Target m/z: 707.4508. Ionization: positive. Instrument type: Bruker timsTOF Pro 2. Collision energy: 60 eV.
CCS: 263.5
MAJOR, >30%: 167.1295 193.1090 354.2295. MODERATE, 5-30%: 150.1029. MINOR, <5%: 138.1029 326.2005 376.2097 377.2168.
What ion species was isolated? [2M+H]+. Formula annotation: C20H27N5O. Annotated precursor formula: C40H55N10O2+. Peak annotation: 354.2295 C20H28N5O+, 193.1090 C9H13N4O+, 167.1295 C8H15N4+, 150.1029 C8H12N3+. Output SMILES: C1CCCn2c(nnc2CNC(=O)NCC2(c3ccccc3)CCC2)C1.
